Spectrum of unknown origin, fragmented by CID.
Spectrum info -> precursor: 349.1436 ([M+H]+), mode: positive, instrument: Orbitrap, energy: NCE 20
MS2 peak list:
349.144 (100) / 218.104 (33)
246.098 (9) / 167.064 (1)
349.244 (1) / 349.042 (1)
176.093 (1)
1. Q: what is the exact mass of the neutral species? 348.1368
2. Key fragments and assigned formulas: 246.098 C11H12N5O2+, 218.104 C10H12N5O+
3. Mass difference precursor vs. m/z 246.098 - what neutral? C4H9NS
4. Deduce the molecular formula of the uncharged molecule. C15H20N6O2S
5. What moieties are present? amide, thioether, morpholine
6. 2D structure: Cc1nnc2c(N3CCOC(C(=O)N4CCSCC4)C3)nccn12
